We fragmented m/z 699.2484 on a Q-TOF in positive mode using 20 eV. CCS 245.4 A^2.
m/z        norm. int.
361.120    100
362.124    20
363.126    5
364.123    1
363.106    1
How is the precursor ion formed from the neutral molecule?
[2M+Na]+
Neutral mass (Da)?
338.1300
Which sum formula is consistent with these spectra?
C16H22N2O4S
